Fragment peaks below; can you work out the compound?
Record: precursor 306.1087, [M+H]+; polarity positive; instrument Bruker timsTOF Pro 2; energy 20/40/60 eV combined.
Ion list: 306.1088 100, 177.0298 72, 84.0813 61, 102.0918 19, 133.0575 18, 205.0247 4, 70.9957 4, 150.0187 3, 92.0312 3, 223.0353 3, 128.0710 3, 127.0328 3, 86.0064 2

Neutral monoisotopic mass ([M+H]+): 306.1087 - 1.0073 = 305.1014 Da
My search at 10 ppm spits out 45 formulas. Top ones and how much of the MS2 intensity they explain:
C12H17F2N3O2S +1.5 ppm, 100%
C10H19F3NO4P +3.4 ppm, 98%
C10H22F2NO3PS -3.9 ppm, 98%
C13H18F2NO3P +7.2 ppm, 100%
C12H17F2N3O2S and C13H18F2NO3P explain the fragments about equally well. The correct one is C12H17F2N3O2S (+1.5 ppm, RDBE 5).
Product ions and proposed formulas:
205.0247 C7H7F2N2OS+, loss of C5H11NO
177.0298 C6H7F2N2S+, loss of C6H11NO2
102.0918 C5H12NO+, loss of C7H6F2N2OS
84.0813 C5H10N+, loss of C7H8F2N2O2S; tetrahydropyridinium (piperidine type)
Bond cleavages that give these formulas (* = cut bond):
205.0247 *C(=O)Cc1csc(NCC(F)F)n1
177.0298 *Cc1csc(NCC(F)F)n1
102.0918 *N1CCCC(O)C1
84.0813 *C1CCCN(*)C1
It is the C12H17F2N3O2S compound drawn as C1CCC(O)CN1C(=O)Cc1csc(NCC(F)F)n1.
